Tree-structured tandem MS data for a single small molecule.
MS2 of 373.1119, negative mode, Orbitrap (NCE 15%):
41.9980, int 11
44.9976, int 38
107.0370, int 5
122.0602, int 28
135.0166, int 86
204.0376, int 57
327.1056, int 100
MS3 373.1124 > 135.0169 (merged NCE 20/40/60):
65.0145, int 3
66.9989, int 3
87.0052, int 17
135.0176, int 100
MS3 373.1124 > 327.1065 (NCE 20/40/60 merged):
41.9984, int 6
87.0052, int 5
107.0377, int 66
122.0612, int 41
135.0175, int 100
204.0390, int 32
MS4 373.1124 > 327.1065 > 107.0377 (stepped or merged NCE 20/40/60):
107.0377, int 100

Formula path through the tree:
C15H16F3N4O4- -(C11H14N2O4)-> C4H2F3N2-
C15H16F3N4O4- -(CH2O2)-> C14H14F3N4O2-
Identify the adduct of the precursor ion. [M+HCOO]-. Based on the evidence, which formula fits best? C14H15F3N4O2. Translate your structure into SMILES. N(CCn1ccc(C(F)(F)F)n1)C(=O)Nc1cccc(OC)c1.
